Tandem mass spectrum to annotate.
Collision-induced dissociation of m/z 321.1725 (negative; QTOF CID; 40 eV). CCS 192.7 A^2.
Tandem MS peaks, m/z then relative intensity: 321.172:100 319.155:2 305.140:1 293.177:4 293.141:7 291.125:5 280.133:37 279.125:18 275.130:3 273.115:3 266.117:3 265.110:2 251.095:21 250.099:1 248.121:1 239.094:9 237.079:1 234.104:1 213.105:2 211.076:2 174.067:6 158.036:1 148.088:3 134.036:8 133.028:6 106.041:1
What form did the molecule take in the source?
[M-H]-
Which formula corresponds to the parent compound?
C19H22N4O
What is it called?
N-[2-(cyclopropylmethyl)pyrimidin-5-yl]-3-(pyrrolidin-1-yl)benzamide
Putative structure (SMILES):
O=C(Nc1cnc(CC2CC2)nc1)c1cccc(N2CCCC2)c1
